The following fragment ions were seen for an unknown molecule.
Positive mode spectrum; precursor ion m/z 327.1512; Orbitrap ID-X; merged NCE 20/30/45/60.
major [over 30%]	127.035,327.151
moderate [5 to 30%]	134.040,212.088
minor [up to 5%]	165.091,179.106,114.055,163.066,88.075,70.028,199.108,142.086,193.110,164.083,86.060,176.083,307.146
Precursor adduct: [M+H]+. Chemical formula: C16H20F2N2O3. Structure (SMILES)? O=C(C1CN(Cc2ccc(F)c(F)c2)CCO1)N1CCOCC1. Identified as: 4-[(3,4-difluorophenyl)methyl]-2-(morpholine-4-carbonyl)morpholine.
